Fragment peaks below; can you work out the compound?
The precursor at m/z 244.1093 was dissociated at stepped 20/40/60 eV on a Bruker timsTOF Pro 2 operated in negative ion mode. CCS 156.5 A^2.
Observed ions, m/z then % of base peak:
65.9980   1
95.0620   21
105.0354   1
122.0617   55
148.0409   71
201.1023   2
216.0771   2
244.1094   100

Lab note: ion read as [M-H]-, so M = 244.1093 + 1.0073 = 245.1166 Da.
Formula: C13H15N3O2, +0.6 ppm, RDBE 8 (one of 10 candidates at 10 ppm).
Breaking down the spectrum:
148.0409 C8H6NO2-, loss of C5H8N2
122.0617 C7H8NO-, loss of C6H6N2O
95.0620 C5H7N2-, loss of C8H7NO2
Fragments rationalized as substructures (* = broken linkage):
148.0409 *C(=O)Nc1ccc(C)c(O)c1
122.0617 *Nc1ccc(C)c(O)c1
95.0620 *c1cnn(CC)c1
Verdict: 1-ethyl-N-(3-hydroxy-4-methylphenyl)-1H-pyrazole-4-carboxamide, formula C13H15N3O2, SMILES CCn1cc(C(=O)Nc2ccc(C)c(O)c2)cn1.
